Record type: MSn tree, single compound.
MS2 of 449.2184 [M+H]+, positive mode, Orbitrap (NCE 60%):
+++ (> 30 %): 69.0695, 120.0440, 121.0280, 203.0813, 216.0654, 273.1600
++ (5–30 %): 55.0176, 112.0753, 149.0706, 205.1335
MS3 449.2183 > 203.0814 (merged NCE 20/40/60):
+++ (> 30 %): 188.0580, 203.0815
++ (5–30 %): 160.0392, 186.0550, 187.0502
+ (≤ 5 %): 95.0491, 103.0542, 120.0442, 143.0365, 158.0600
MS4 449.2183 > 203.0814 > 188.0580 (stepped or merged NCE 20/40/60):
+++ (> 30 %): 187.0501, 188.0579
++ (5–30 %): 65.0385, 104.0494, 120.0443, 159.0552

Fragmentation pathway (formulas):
C25H29N4O4+ -(C14H18N2O2)-> C11H11N2O2+ -(CH3)-> C10H8N2O2+
Anyone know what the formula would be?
C25H28N4O4
Suggested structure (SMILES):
COc1ccccc1-c1noc(CCCC(=O)Nc2ccc(C(=O)N3CCCCC3)cc2)n1
Which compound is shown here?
4-[3-(2-methoxyphenyl)-1,2,4-oxadiazol-5-yl]-N-[4-(piperidin-1-ylcarbonyl)phenyl]butanamide
